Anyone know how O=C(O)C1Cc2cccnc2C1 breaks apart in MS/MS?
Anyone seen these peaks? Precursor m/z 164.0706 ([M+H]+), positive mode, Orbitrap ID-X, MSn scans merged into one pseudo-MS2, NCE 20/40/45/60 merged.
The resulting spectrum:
high (over 30%): [91.0542 [C7H7+]	118.0651 [C8H8N+]	164.0707 [C9H10NO2+]]
mid (5 to 30%): [65.0385	89.0385 [C7H5+]	90.0464 [C7H6+]	117.0573 [C8H7N+]]
low (up to 5%): [63.0229 [C5H3+]	78.0338 [C5H4N+]	96.0444]
